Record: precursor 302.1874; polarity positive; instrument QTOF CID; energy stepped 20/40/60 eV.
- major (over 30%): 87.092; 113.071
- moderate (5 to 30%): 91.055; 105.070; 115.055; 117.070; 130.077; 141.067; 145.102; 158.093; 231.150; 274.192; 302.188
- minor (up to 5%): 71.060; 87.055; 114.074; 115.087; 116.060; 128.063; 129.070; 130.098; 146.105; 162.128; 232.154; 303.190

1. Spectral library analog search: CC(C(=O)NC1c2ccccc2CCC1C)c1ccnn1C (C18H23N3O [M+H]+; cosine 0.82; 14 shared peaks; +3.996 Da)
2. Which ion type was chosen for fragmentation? [M+H]+
3. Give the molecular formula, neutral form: C17H23N3O2
4. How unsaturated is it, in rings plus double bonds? 8
5. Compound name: 2-methyl-N-{[1-(2-methylphenyl)cyclopropyl]methyl}-3-oxopiperazine-1-carboxamide
6. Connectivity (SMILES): Cc1ccccc1C1(CNC(=O)N2CCNC(=O)C2C)CC1
